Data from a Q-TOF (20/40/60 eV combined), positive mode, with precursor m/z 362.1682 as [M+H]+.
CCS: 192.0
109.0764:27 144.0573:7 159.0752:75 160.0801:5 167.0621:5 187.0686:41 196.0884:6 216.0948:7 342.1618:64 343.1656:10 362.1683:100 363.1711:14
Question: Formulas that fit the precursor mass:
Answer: C19H21F2N3O2 (+2.0 ppm), C18H26ClF2NO2 (-3.0 ppm), C9H28ClN9S2 (+3.2 ppm), C10H27N5O7S (-6.1 ppm); 66 CHNOPSFCl formulas within 10 ppm
Question: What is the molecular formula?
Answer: C19H21F2N3O2
Question: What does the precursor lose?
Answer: FH (hydrogen fluoride) to 342.1618
Question: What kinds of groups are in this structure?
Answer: amide; phenol; benzene ring; pyrazole
Question: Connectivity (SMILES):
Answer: Cc1c(CC(=O)N2CC=C(c3ccc(O)cc3)CC2)c(C)nn1C(F)F
